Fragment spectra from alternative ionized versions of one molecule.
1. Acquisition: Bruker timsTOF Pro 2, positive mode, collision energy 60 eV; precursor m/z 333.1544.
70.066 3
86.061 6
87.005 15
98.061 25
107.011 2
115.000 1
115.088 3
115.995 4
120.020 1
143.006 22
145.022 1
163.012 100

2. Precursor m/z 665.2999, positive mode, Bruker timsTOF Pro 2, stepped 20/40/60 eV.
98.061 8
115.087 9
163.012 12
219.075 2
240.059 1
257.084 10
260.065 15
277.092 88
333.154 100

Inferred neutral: 332.1471 from 333.1544 as [M+H]+; 332.1463 from 665.2999 as [2M+H]+
Assigned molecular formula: C14H19F3N4O2
Exercise: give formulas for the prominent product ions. from the [2M+H]+ precursor, 333.154 C14H20F3N4O2+, 257.084 C10H11F2N4O2+, 115.087 C5H11N2O+, 98.061 C5H8NO+
Please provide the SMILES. CC(C)(C)n1ncc(C(=O)N2CCC(C(N)=O)C2)c1C(F)(F)F
